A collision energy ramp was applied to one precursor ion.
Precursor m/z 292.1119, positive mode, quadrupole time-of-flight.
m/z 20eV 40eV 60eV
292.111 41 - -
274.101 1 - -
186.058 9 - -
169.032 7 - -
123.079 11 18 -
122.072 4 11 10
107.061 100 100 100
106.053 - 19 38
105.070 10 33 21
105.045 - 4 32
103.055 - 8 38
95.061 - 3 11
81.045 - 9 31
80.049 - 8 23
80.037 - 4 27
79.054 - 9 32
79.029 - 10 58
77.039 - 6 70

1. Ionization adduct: [M+H]+
2. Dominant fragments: 122.072 C6H8N3+; 107.061 C6H7N2+; 106.053 C6H6N2+; 105.070 C8H9+; 105.045 C6H5N2+; 103.055 C8H7+; 95.061 C5H7N2+; 81.045 C4H5N2+
3. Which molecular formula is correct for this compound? C14H17N3O2S
4. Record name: 2-ethyl-N-[(1R)-1-(pyrazin-2-yl)ethyl]benzene-1-sulfonamide
5. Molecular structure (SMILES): CCc1ccccc1S(=O)(=O)NC(C)c1cnccn1
